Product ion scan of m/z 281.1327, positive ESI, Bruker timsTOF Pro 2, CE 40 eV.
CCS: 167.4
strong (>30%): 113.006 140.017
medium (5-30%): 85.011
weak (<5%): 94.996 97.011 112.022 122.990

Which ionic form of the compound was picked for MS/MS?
[M+H]+
Neutral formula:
C14H20N2O2S
Functional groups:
amide; tertiary amine; morpholine; thiophene
In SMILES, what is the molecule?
NC(=O)c1csc(CN2CCOCC23CCCC3)c1
